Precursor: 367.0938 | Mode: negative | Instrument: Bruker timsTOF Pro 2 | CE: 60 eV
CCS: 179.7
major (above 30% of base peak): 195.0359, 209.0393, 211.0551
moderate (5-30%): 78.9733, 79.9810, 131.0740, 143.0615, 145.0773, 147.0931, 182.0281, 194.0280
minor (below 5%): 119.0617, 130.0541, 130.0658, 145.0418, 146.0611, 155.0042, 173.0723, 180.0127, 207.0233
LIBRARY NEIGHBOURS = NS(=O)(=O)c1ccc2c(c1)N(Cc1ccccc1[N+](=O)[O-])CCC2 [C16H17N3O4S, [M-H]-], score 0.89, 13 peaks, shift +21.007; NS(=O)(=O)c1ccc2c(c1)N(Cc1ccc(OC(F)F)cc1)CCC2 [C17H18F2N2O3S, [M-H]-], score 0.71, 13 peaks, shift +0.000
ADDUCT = [M-H]-
FORMULA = C17H18F2N2O3S
PRECURSOR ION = C17H17F2N2O3S-
SMILES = NS(=O)(=O)c1ccc2c(c1)N(Cc1ccccc1OC(F)F)CCC2
NAME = 1-{[2-(difluoromethoxy)phenyl]methyl}-1,2,3,4-tetrahydroquinoline-7-sulfonamide
